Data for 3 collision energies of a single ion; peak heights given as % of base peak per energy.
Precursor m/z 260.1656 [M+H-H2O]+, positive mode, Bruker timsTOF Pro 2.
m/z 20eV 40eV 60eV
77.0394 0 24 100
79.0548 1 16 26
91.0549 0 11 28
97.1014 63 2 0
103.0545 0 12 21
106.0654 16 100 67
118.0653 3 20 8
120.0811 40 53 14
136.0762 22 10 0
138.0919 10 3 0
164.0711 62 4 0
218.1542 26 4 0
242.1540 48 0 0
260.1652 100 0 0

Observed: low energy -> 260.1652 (C16H22NO2+) base peak; high energy -> 77.0394 (C6H5+) base peak.
Formula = C16H23NO3
Smiles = O=C(CC1(O)CCCCC1)Nc1ccc(CCO)cc1
